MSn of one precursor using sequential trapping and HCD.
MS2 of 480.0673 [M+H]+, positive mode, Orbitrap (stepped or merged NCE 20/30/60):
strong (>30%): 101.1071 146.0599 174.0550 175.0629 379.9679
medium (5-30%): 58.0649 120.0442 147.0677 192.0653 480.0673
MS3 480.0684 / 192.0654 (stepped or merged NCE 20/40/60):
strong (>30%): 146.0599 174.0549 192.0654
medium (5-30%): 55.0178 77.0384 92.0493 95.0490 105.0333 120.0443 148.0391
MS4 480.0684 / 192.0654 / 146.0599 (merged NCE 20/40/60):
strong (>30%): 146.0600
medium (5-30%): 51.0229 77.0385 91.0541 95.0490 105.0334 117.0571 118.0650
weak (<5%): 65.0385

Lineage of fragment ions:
C21H24BrClN3O3+, minus C11H14BrClN2 gives C10H10NO3+, minus CH2O2 gives C9H8NO+
{"formula": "C21H23BrClN3O3", "smiles": "CC(Oc1ccc(Cl)cc1Br)C(=O)Nc1ccccc1C(=O)N1CCN(C)CC1", "name": "2-(2-bromo-4-chlorophenoxy)-N-{2-[(4-methyl-1-piperazinyl)carbonyl]phenyl}propanamide"}
